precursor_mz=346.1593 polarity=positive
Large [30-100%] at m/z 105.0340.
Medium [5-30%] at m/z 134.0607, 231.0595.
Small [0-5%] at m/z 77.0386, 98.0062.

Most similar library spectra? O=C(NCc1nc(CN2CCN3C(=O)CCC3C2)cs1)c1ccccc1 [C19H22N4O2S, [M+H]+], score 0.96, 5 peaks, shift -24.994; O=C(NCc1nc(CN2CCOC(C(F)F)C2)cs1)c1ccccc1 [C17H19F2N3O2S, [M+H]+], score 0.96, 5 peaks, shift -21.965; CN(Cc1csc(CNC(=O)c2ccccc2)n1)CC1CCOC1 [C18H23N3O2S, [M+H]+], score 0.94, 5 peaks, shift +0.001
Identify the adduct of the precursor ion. [M+H]+
Which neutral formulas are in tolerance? C18H23N3O2S (+2.7 ppm), C10H19F4N7O2 (-4.7 ppm), C9H22F2N7O3P (+8.8 ppm); 59 CHNOPSFCl formulas within 10 ppm
MolecularFormula: C18H23N3O2S
Major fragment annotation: 231.0595 C12H11N2OS+; 134.0607 C8H8NO+; 105.0340 C7H5O+; 98.0062 C4H4NS+; 77.0386 C6H5+
Functional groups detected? amide; tertiary amine; benzene ring; morpholine; thiazole
Molecular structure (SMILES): CCC1COCCN1Cc1csc(CNC(=O)c2ccccc2)n1
Instrument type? Bruker timsTOF Pro 2
CE: 40 eV
Collision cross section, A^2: 177.2
